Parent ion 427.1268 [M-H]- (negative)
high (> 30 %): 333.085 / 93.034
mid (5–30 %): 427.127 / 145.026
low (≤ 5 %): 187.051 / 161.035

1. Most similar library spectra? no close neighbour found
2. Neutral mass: 428.1348
3. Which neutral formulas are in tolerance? C15H23F3N4O5S (-0.1 ppm), C23H19F3N2O3 (-1.6 ppm), C25H23ClF2O2 (-3.2 ppm), C22H25N2O3PS (+4.0 ppm); 119 CHNOPSFCl formulas within 5 ppm
4. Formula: C23H19F3N2O3
5. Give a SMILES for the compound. O=C(NCCOc1ccccc1)c1ccccc1NC(=O)c1ccccc1C(F)(F)F
6. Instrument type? Orbitrap ID-X
7. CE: merged NCE 20/30/60
